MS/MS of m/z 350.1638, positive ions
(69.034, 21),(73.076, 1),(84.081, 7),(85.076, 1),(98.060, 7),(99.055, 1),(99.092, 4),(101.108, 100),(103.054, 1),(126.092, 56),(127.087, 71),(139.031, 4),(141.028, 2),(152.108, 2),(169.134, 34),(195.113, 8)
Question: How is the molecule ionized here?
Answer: [M+H]+
Question: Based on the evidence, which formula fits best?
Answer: C18H24ClN3O2
Question: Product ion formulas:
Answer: 127.087 C6H11N2O+; 126.092 C7H12NO+; 101.108 C5H13N2+
Question: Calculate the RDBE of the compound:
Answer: 8
Question: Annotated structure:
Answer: O=C(NCCc1ccccc1Cl)N1CCCN(C(=O)C2CC2)CC1
Question: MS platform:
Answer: Bruker timsTOF Pro 2
Question: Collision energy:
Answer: 40 eV
Question: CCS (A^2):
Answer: 173.6
